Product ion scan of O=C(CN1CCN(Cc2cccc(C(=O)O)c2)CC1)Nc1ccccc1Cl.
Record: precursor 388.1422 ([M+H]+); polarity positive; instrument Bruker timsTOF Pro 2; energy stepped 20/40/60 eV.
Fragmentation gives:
Mass | 388.143 | 233.129 | 190.087 | 135.045 | 107.050 | 99.092 | 98.084 | 97.077 | 77.040 | 70.066
Relative intensity | 100 | 64 | 15 | 56 | 3 | 6 | 8 | 6 | 3 | 5
